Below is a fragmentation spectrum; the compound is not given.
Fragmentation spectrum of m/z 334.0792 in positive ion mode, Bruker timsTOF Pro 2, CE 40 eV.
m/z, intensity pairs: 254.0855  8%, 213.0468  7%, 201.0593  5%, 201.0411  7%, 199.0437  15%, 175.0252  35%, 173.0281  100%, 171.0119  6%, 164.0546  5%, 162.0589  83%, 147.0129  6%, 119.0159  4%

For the [M+H]+ case the neutral comes to 334.0792 - 1.0073 = 333.0719 Da.
Against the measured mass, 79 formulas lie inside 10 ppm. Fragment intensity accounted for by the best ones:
C13H17ClFN3O2S +1.6 ppm, 100%
C16H10F3N3O2 -1.8 ppm, 100%
C9H7F4N9O +2.9 ppm, 100%
C9H10F3N9S -3.8 ppm, 100%
Coverage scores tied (C13H17ClFN3O2S, C16H10F3N3O2); formula set to C13H17ClFN3O2S (+1.6 ppm, RDBE 6).
Here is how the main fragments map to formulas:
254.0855 C12H14ClFN3+, loss of CH4O2S
201.0593 C9H11ClFN2+, loss of C4H7NO2S
199.0437 C9H9ClFN2+, loss of C4H9NO2S
173.0281 C7H7ClFN2+, loss of C6H11NO2S
171.0119 C7H5ClFN2+, loss of C6H13NO2S
162.0589 C6H12NO2S+, loss of C7H6ClFN2
147.0129 C5H5ClFN2+, loss of C8H13NO2S
Thus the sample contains 3-[4-(5-chloro-3-fluoropyridin-2-yl)piperazin-1-yl]-1lambda6-thiolane-1,1-dione (C13H17ClFN3O2S), drawn as C1CN(c2ncc(Cl)cc2F)CCN1C1CCS(=O)(=O)C1.
